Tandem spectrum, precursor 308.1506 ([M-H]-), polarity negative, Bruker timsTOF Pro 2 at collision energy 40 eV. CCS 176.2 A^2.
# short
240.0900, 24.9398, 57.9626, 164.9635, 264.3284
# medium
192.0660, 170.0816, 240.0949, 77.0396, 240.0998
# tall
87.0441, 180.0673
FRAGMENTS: 180.0673 C9H10NO3-; 170.0816 C8H12NO3-; 87.0441 C4H7O2-
FORMULA: C16H23NO5
GROUPS: carboxylic acid, amide, methoxy, benzene ring
SMILES: COc1cccc(C(=O)NC(C)(C)C(C)(C)C(=O)O)c1OC
